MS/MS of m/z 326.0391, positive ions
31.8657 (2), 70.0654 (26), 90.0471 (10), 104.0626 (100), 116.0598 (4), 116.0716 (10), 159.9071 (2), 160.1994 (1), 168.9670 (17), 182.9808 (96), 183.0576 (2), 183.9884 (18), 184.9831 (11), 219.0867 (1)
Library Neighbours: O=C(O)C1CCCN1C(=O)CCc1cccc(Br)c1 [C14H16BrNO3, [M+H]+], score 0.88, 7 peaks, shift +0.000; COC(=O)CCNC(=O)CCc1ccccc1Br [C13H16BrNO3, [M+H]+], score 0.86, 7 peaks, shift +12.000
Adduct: [M+H]+
Formula: C14H16BrNO3
Diagnostic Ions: 70.0654 = pyrrolinium (proline/pyrrolidine immonium)
Smiles: O=C(O)C1CCCN1C(=O)CCc1ccccc1Br
Instrument: Bruker timsTOF Pro 2
Collision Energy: 40 eV
Ccs: 160.0
